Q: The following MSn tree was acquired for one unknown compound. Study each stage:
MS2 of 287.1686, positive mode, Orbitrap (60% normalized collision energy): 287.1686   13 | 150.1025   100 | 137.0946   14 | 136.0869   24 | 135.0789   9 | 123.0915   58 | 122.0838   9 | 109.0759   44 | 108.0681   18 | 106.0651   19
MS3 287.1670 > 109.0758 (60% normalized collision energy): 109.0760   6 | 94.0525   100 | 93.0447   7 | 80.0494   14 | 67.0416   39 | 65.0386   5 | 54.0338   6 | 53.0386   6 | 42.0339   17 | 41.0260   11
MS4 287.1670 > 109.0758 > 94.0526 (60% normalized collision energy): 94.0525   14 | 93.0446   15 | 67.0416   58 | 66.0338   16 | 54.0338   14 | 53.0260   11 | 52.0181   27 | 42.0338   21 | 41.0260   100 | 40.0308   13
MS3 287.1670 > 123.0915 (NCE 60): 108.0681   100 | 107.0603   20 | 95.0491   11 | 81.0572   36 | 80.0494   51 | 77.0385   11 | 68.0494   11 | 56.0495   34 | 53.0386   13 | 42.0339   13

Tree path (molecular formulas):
C13H21F2N4O+ -(C7H12F2N2O)-> C6H9N2+ -(CH3)-> C5H6N2+
Q: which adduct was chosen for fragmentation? [M+H]+. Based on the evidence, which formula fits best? C13H20F2N4O. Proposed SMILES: CCc1cc(N2CCN(CC(F)(F)CO)CC2)ncn1.
